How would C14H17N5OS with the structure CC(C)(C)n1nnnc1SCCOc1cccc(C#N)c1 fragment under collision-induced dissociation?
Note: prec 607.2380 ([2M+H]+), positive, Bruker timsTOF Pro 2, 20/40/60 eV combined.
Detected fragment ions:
strong (>30%): 304.1235 248.0608 129.0232
medium (5-30%): 205.0439 146.0606
Collision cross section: 236.8
